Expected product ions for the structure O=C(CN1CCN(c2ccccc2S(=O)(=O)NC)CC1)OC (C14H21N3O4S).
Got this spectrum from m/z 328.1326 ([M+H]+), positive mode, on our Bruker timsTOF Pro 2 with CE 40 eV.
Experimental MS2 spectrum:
intense (above 30% of base peak):
160.0995 [C10H12N2+], 150.0375 [C8H8NS+], 145.0759, 162.0375 [C9H8NS+], 136.0217 [C7H6NS+], 189.0482 [C10H9N2S+], 224.0623 [C10H12N2O2S+], 148.0218 [C8H6NS+]
